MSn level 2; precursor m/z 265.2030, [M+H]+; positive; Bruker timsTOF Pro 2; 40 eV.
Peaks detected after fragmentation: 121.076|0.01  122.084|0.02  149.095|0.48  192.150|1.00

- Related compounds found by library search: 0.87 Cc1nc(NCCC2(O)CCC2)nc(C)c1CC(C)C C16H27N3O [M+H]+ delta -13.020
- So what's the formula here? C14H24N4O
- Ion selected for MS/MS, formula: C14H25N4O+
- How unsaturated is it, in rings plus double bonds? 5
- Groups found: amide, pyrimidine
- Name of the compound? 2-{[4,6-dimethyl-5-(2-methylpropyl)pyrimidin-2-yl]amino}-N-ethylacetamide
- Structure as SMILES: CCNC(=O)CNc1nc(C)c(CC(C)C)c(C)n1
